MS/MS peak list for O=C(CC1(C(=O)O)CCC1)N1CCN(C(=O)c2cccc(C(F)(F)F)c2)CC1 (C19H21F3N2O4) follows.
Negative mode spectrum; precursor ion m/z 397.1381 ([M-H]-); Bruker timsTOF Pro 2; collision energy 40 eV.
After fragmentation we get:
[95.0506:43] <C6H7O->|[110.0606:3] <C6H8NO->|[111.0092:100] <C5H3O3->|[111.0561:4] <C5H7N2O->|[138.0921:13] <C8H12NO->|[139.0397:18] <C7H7O3->|[145.0272:79] <C7H4F3->|[164.0716:2] <C9H10NO2->|[188.0322:8]|[214.0486:7] <C10H7F3NO->|[217.0791:2]|[257.0920:93] <C14H13N2O3->|[397.1396:6] <C19H20F3N2O4->
CCS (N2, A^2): 193.8
